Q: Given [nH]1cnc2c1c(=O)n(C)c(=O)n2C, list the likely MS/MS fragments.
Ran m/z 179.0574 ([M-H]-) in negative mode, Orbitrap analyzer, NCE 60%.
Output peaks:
# Large
65.9979; 79.0170; 94.0404; 122.0353; 135.0067; 135.0305; 164.0331
# Medium
44.9977; 67.0296; 107.0119
